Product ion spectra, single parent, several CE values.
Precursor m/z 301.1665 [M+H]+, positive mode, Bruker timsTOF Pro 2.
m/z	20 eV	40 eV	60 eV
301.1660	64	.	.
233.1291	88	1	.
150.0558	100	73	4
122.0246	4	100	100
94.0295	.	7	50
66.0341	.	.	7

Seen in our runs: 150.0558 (C8H8NO2+) tops the low-energy scan, 122.0246 (C6H4NO2+) tops the high-energy scan.
fragments: 233.1291 C13H17N2O2+; 150.0558 C8H8NO2+; 122.0246 C6H4NO2+; 94.0295 C5H4NO+
formula: C16H20N4O2
smiles: CCOc1ccc(C(=O)N2CCCC(n3ccnc3)C2)cn1
